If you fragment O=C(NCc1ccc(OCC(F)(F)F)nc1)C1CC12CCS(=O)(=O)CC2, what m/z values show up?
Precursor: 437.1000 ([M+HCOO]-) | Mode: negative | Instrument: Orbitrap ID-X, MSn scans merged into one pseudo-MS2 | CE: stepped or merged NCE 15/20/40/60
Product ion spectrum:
44.9979 99
63.9623 432 [O2S-]
64.9701 383 [HO2S-]
95.0866 27 [C7H11-]
121.0409 80 [C6H5N2O-]
327.1325 57 [C16H18F3N2O2-]
391.0943 999 [C16H18F3N2O4S-]
437.1001 24
